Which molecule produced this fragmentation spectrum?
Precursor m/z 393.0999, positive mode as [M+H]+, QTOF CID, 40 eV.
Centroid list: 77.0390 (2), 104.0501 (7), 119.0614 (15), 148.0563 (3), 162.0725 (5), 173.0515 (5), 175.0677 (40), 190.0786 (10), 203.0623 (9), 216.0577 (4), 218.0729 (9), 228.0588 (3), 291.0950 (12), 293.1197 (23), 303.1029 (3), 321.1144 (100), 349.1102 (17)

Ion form [M+H]+; neutral M computed as 393.0999 - 1.0073 = 392.0926.
Searched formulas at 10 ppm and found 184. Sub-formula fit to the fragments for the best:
C15H16F4N4O2S -1.0 ppm, 100%
C20H13FN4O4 +1.4 ppm, 100%
C17H14F2N4O5 -1.5 ppm, 100%
Tied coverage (C20H13FN4O4 / C17H14F2N4O5). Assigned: C20H13FN4O4 | +1.4 ppm | RDBE 16
Fragment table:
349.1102 C19H14FN4O2+, loss of carbon dioxide (CO2)
321.1144 C18H14FN4O+, loss of C2O3
293.1197 C17H14FN4+, loss of C3O4
162.0725 C10H9FN+, loss of C10H5N3O4
These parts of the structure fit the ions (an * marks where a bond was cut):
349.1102 *C12CCC(=O)N1c1cc(F)ccc1-c1nc(=O)c(-c3ccccc3)nn12
The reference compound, O=C(O)C12CCC(=O)N1c1cc(F)ccc1-c1nc(=O)c(-c3ccccc3)nn12, has the formula C20H13FN4O4.
